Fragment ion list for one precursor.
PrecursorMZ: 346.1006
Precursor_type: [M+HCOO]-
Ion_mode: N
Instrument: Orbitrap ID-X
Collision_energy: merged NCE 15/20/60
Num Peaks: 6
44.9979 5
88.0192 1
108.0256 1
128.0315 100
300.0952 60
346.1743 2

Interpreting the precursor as [M+HCOO]- gives M = 346.1006 - 44.9982, i.e. 301.1024 Da.
22 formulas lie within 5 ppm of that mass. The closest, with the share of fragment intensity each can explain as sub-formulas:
C10H15N5O6 +0.5 ppm, 99%
C16H13F2N3O -0.9 ppm, 100%
C11H19N5OS2 -2.3 ppm, 100%
C9H10F3N9 +4.2 ppm, 100%
C13H14F3N3O2 -4.7 ppm, 100%
Fragment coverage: C16H13F2N3O equals C9H10F3N9. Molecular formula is C16H13F2N3O (-0.9 ppm, RDBE 11).
Candidate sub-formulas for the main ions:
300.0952 C16H12F2N3O-, loss of formic acid from the adduct (CH2O2)
128.0315 C6H4F2N-, loss of C11H10N2O3
The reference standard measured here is 1-(3,4-difluorophenyl)-3-(1-methyl-1H-indol-3-yl)urea, C16H13F2N3O, Cn1cc(NC(=O)Nc2ccc(F)c(F)c2)c2ccccc21.
